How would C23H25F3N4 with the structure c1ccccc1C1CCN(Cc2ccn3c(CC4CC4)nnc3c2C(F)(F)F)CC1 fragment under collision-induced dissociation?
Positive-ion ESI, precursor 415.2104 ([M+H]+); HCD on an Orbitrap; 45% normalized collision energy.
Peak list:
w [below 5%]: 56.0495, 160.1122, 174.1280, 234.0843, 236.0999, 263.1107, 355.1923
m [5-30%]: 119.0857, 185.0951, 213.0513, 226.0591, 239.0670, 242.0905, 256.1060
s [above 30% of base peak]: 253.0827, 254.0904
